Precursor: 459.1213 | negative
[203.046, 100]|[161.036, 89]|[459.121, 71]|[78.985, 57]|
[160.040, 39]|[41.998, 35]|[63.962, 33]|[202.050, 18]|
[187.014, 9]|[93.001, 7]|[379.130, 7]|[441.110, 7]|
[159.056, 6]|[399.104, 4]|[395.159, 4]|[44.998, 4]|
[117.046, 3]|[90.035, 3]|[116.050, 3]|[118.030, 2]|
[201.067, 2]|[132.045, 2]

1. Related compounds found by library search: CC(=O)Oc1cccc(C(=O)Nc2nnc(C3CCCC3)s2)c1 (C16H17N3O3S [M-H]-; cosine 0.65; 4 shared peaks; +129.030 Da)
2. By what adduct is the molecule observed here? [M-H]-
3. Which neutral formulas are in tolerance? C14H22F6N2O8 (+1.2 ppm), C17H28Cl2F2N4O2S (+1.7 ppm), C18H25F5N2O2S2 (+1.8 ppm), C22H24N2O7S (-4.0 ppm); 170 CHNOPSFCl formulas within 5 ppm
4. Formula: C22H24N2O7S
5. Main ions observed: 203.046 C10H7N2O3-, 202.050 C11H8NO3-, 187.014 C9H3N2O3-, 161.036 C8H5N2O2-, 160.040 C9H6NO2-, 78.985 CH3O2S-, 63.962 O2S-, 41.998 CNO-
6. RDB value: 12
7. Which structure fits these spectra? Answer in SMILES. O=C1c2c(NC(C)=O)cccc2C(=O)N1C(CS(C)(=O)=O)c1ccc(OC)c(OCC)c1
8. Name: Apremilast
9. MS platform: Orbitrap ID-X, MSn scans merged into one pseudo-MS2
10. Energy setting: merged NCE 20/30/40/60
